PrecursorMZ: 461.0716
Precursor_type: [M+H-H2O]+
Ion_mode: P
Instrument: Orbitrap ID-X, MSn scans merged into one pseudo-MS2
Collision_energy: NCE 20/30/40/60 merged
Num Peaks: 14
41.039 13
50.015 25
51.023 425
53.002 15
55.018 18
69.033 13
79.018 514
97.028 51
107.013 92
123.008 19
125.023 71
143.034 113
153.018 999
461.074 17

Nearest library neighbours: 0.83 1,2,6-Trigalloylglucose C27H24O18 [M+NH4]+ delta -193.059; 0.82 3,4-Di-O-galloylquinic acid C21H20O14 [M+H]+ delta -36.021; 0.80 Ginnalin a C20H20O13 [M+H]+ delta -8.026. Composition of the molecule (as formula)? C21H18O13. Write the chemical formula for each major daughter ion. 153.018 C7H5O4+; 79.018 C5H3O+; 51.023 C4H3+. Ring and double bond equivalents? 13. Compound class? Benzoic acids and derivatives. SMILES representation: O=C(O)C1=CC(OC(=O)c2cc(O)c(O)c(O)c2)C(O)C(OC(=O)c2cc(O)c(O)c(O)c2)C1. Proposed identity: 3,5-Di-O-galloylshikimic acid. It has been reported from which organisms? Castanopsis sieboldii, Castanopsis cuspidata.
